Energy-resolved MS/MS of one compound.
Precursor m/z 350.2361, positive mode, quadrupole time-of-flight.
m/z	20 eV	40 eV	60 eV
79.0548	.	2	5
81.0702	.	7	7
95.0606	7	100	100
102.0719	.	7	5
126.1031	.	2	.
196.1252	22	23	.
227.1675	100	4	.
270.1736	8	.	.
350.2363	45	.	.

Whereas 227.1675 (C11H20FN4+) is the most intense fragment under gentle conditions, 95.0606 (C5H7N2+) prevails under harsh ones.
1. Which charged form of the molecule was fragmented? [M+H]+
2. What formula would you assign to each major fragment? 227.1675 C11H20FN4+, 196.1252 C10H15FN3+, 95.0606 C5H7N2+
3. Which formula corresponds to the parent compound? C18H28FN5O
4. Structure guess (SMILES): CN(CC1CC(F)CN1Cc1ccnn1C)C(=O)NC1C=CCCC1
